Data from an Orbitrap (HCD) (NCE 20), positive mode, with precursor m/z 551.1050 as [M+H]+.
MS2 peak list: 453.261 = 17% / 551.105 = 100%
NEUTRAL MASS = 550.0978
FORMULA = C25H23IN6O
PRECURSOR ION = C25H24IN6O+
